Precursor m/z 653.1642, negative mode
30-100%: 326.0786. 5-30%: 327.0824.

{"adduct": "[2M-H]-", "formula": "C16H13N3O5", "fragments": "326.0786 C16H12N3O5-", "instrument": "Bruker timsTOF Pro 2", "collision_energy": "20 eV", "ccs": "258.9"}
